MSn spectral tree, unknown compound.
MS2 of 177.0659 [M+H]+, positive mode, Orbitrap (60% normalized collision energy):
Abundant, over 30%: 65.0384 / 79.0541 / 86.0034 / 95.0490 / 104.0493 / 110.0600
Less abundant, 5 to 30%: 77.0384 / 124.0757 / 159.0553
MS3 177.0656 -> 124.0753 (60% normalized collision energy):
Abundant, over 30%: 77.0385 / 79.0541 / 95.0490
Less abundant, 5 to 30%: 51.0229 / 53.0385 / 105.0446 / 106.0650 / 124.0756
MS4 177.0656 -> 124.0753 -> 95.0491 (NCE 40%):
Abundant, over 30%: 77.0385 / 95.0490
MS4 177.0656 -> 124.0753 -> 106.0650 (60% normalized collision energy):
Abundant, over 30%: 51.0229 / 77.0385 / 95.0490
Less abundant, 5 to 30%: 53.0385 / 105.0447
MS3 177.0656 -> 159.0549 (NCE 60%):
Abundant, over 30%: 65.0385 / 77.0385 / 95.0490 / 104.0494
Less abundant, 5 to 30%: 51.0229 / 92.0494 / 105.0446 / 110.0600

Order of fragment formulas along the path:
C9H9N2O2+ -(H2O)-> C9H7N2O+
1. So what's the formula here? C9H8N2O2
2. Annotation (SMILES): Cc1ccn2ncc(C(=O)O)c2c1
3. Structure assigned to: 5-methylpyrazolo[1,5-a]pyridine-3-carboxylic acid
